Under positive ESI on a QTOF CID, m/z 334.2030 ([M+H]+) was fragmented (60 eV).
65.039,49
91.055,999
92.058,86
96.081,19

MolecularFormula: C20H23N5. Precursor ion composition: C20H24N5+. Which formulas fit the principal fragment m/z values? 91.055 C7H7+, 65.039 C5H5+. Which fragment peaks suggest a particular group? 91.055 = benzyl/tropylium. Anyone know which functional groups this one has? tertiary amine, nitrile, benzene ring, piperidine. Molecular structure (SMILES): N#Cc1cnc(N2CCC3C(CCCN3Cc3ccccc3)C2)cn1. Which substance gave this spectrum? 5-(1-benzyl-decahydro-1,6-naphthyridin-6-yl)pyrazine-2-carbonitrile.
